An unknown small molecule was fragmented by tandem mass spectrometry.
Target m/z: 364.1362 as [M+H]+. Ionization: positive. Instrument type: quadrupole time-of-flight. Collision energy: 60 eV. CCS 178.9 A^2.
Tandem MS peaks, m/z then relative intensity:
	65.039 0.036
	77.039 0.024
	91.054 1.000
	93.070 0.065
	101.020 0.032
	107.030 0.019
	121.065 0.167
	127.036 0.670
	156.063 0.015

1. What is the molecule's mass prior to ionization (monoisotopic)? 363.1282
2. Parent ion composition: C19H20F2NO4+
3. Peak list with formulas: 127.036 C7H5F2+, 121.065 C8H9O+, 93.070 C7H9+, 91.054 C7H7+, 65.039 C5H5+
4. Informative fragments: 91.054 = benzyl/tropylium, 77.039 = phenyl
5. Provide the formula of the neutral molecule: C19H19F2NO4
6. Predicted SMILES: C(CC(=O)O)N(Cc1cccc(F)c1F)C(=O)Cc1ccccc1OC
